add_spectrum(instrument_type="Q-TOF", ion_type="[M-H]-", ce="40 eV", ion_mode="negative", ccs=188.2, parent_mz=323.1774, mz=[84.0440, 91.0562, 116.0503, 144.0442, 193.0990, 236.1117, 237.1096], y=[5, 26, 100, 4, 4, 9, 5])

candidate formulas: C14H30Cl2N4 (-0.2 ppm), C20H24N2O2 (+2.8 ppm), C17H28ClF3 (+4.7 ppm), C25H24 (-9.6 ppm); 27 CHNOPSFCl formulas within 10 ppm
formula: C20H24N2O2
fragments: 116.0503 C8H6N-; 91.0562 C7H7-; 84.0440 C4H6NO-
smiles: Cc1cccc(C(NC(=O)N2CCC2CO)c2cccc(C)c2)c1
name: N-[bis(3-methylphenyl)methyl]-2-(hydroxymethyl)azetidine-1-carboxamide
